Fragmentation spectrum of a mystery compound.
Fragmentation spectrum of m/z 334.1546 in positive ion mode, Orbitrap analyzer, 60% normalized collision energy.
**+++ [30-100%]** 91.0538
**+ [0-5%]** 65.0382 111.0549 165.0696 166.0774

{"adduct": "[M+H]+", "formula": "C20H19N3O2", "smiles": "Cn1nc(C(=O)N(Cc2ccccc2)Cc2ccccc2)ccc1=O"}
